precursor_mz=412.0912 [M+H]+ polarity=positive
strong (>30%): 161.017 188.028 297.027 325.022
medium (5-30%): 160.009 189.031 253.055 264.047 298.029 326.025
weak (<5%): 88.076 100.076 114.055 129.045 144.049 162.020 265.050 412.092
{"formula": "C19H17N5O2S2", "fragments": "325.022 C15H9N4OS2+; 297.027 C14H9N4S2+; 253.055 C13H9N4S+; 100.076 C5H10NO+", "diagnostic_ions": "100.076 = methylene-morpholinium", "groups": "amide; thioether; benzene ring; morpholine; thiophene; pyrimidine", "smiles": "O=C(CSc1nc2ccccc2c2nc(-c3cccs3)nn12)N1CCOCC1", "instrument": "Bruker timsTOF Pro 2", "collision_energy": "40 eV", "ccs": "199.2"}
